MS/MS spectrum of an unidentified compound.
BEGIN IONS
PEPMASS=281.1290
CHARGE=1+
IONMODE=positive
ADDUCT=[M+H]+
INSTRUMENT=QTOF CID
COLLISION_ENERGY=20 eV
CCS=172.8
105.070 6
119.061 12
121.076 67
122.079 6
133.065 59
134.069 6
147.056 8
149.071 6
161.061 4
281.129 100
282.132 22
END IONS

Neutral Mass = 280.1212
Precursor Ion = C17H17N2O2+
Fragments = 133.065 C9H9O+, 121.076 C7H9N2+, 119.061 C7H7N2+
Formula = C17H16N2O2
Rdbe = 11
Groups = amide; benzene ring; pyridine
Smiles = Cc1cccc2c1CC(C(=O)N1Cc3cccnc3C1)O2
Name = 6-(4-methyl-2,3-dihydro-1-benzofuran-2-carbonyl)-5H,6H,7H-pyrrolo[3,4-b]pyridine
